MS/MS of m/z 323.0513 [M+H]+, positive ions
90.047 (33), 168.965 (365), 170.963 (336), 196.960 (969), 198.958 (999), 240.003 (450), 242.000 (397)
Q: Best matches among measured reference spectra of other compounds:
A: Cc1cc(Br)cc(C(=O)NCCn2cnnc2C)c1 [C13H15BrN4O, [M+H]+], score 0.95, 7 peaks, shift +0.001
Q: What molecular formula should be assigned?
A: C13H15BrN4O
Q: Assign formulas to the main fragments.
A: 240.003 C10H11BrNO+, 196.960 C8H6BrO+, 168.965 C7H6Br+
Q: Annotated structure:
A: Cc1ccc(Br)cc1C(=O)NCCn1cnnc1C
Q: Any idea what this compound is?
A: 5-bromo-2-methyl-N-[2-(3-methyl-4H-1,2,4-triazol-4-yl)ethyl]benzamide
Q: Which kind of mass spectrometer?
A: Bruker timsTOF Pro 2
Q: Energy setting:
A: 40 eV
Q: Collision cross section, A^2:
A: 168.8
